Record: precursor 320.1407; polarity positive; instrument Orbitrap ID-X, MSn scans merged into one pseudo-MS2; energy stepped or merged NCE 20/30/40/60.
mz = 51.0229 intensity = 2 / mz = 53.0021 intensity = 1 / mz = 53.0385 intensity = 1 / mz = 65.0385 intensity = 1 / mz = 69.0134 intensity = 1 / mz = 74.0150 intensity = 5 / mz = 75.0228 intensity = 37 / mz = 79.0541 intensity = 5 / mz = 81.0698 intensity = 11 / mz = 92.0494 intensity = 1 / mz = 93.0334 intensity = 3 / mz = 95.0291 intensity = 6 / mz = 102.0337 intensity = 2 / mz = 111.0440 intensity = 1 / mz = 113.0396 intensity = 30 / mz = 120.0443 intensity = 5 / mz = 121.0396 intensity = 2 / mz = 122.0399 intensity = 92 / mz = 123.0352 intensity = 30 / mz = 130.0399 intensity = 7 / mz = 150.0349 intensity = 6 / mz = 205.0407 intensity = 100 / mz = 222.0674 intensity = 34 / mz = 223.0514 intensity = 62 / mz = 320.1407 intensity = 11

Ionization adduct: [M+H]+
Candidate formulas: C8H20ClF2N7O2 (-0.3 ppm), C16H18FN3O3 (+0.6 ppm), C12H17N9S (+2.1 ppm), C8H22FN5O5S (+2.7 ppm); 22 CHNOPSFCl formulas within 5 ppm
Which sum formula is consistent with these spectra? C16H18FN3O3
Top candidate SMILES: O=C(NC1CCC(O)CC1)c1nn(-c2ccccc2F)cc1O
